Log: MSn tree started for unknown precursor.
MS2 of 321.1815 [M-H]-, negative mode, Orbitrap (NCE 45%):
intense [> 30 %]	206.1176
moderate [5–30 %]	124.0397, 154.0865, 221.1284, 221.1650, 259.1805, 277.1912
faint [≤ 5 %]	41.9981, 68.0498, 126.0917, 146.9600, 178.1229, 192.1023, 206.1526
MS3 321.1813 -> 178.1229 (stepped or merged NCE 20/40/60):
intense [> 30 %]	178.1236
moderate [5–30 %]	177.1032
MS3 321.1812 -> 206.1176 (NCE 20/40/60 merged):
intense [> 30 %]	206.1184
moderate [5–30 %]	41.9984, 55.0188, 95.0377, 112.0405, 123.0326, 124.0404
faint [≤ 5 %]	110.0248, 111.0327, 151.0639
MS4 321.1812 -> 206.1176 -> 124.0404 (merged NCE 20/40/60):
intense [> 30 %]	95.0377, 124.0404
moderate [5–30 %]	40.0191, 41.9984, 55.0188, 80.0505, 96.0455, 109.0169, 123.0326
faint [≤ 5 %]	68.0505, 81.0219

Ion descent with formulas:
C17H25N2O4- -(C6H9NO3)-> C11H16NO-
C17H25N2O4- -(C5H9NO2)-> C12H16NO2- -(C6H10)-> C6H6NO2-
Question: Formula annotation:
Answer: C17H26N2O4
Question: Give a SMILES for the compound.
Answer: C1CCC2CC3C(=O)N(C(CCC)C(=O)O)C(C)C(=O)N3C2C1
Question: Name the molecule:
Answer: Perindoprilat Lactam A
